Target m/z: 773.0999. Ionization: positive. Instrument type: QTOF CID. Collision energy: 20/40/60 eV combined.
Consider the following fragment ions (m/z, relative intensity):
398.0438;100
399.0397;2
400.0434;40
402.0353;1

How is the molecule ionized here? [2M+Na]+. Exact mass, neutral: 375.0543. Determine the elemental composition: C15H18ClNO6S.
